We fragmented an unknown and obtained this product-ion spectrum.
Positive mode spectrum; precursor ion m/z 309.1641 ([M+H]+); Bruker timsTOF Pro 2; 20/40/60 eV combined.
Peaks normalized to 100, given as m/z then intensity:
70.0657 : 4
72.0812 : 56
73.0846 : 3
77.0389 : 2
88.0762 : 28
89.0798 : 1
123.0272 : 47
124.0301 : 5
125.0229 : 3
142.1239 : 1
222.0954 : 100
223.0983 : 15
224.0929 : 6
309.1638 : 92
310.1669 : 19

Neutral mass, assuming [M+H]+: 309.1641 - 1.0073 = 308.1568 Da.
formula_candidates=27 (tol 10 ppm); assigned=C16H24N2O2S; error=+3.2 ppm; rdbe=6
Key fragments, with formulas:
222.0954 C12H16NOS+, loss of morpholine (C4H9NO)
123.0272 C7H7S+, loss of C9H18N2O2
88.0762 C4H10NO+, loss of C12H15NOS
72.0812 C4H10N+, loss of C12H15NO2S
70.0657 C4H8N+, loss of C12H17NO2S
Pieces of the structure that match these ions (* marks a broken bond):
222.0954 *C(C)(C)CNC(=O)CSc1ccccc1
123.0272 *CSc1ccccc1
88.0762 *N1CCOCC1
72.0812 *NCC(*)(C)C
We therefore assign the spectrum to c1ccc(SCC(=O)NCC(C)(C)N2CCOCC2)cc1, a compound of formula C16H24N2O2S.
